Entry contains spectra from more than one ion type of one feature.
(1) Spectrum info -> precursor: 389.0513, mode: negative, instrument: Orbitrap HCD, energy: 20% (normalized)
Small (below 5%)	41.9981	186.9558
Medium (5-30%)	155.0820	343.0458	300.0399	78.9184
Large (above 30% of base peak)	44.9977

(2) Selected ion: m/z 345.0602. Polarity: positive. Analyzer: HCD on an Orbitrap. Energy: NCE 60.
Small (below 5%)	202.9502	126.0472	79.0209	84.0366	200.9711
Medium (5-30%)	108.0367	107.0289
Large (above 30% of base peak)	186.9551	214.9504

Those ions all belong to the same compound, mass 344.0531 from 389.0513 as [M+HCOO]-, 344.0529 from 345.0602 as [M+H]+.
1. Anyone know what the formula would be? C14H18BrFN2O2
2. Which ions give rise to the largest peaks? from the [M+HCOO]- precursor, 343.0458 C14H17BrFN2O2-, 300.0399 C13H16BrFNO-, 155.0820 C7H11N2O2-, 78.9184 Br-
3. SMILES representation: N(CC(N)=O)(CC(C)C)C(=O)c1cc(F)cc(Br)c1C
4. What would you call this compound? 2-[1-(3-bromo-5-fluoro-2-methylphenyl)-N-(2-methylpropyl)formamido]acetamide
